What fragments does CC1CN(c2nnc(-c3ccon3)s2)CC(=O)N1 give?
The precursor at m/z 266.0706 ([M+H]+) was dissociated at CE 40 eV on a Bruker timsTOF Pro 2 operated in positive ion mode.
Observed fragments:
high | 209.050 [C8H9N4OS+]
mid | 95.025 [C4H3N2O+],110.035,151.992 [C5H2N3OS+],169.019 [C5H5N4OS+],181.019 [C6H5N4OS+]
low | 70.066 [C4H8N+],82.053 [C4H6N2+],100.023,181.054 [C7H9N4S+],195.034 [C7H7N4OS+],238.077 [C9H12N5OS+]
CCS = 157.2
